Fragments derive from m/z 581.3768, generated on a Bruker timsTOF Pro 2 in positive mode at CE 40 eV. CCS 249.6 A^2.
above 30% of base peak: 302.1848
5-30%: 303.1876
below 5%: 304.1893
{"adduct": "[2M+Na]+", "neutral_mass": "279.1947", "formula": "C15H25N3O2", "fragments": "302.1848 C15H25N3NaO2+", "rdbe": "5"}
